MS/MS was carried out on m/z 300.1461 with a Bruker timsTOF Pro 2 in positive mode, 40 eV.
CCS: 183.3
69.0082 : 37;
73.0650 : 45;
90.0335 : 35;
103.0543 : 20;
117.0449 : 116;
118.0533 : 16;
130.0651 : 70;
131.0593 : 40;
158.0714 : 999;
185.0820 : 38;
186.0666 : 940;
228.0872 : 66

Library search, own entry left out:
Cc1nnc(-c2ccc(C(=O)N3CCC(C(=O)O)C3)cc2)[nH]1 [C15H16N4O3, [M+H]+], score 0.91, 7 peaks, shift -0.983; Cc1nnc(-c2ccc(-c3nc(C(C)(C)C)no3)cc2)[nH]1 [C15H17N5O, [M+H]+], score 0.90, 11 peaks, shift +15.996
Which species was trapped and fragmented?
[M+H]+
Which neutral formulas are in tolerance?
C7H19ClFN9O (+1.0 ppm), C12H18FN5O3 (-1.8 ppm), C15H17N5O2 (+2.0 ppm), C8H22FN7S2 (+8.7 ppm), C12H21N5O2S (-9.3 ppm); 25 CHNOPSFCl formulas within 10 ppm
Which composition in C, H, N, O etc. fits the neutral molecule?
C15H17N5O2
Main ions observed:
228.0872 C11H10N5O+; 158.0714 C9H8N3+; 117.0449 C7H5N2+; 73.0650 C4H9O+; 69.0082 C2HN2O+
Which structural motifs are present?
methoxy; benzene ring
What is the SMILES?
COC(C)(C)c1noc(-c2ccc(-c3nnc(C)[nH]3)cc2)n1
